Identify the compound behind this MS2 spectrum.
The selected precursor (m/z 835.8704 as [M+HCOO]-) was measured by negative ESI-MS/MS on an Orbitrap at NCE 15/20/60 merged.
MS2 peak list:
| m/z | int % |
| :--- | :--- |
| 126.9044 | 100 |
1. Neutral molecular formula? C18H24I3N3O8
2. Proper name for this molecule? ioxilan
3. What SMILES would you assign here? CC(=O)N(CC(O)CO)c1c(I)c(C(=O)NCCO)c(I)c(C(=O)NCC(O)CO)c1I
